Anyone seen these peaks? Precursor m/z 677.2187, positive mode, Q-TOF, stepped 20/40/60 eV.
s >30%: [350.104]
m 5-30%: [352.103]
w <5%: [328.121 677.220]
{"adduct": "[2M+Na]+", "formula": "C15H21NO5S"}
